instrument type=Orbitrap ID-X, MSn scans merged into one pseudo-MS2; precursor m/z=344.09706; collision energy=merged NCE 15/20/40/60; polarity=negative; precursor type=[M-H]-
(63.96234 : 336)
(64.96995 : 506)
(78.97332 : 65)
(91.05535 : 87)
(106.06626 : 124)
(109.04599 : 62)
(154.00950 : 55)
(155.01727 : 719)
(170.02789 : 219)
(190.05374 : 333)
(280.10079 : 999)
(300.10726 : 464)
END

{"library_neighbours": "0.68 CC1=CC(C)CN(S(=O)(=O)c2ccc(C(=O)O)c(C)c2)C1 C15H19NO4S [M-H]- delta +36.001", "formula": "C15H20FNO5S", "precursor_ion": "C15H19FNO5S-", "fragments": "280.10079 C14H18NO3S-; 155.01727 C7H7O2S-; 64.96995 HO2S-", "smiles": "c1(F)c(C(=O)O)cc(C)cc1S(=O)(=O)NCC1CCOCC1C"}
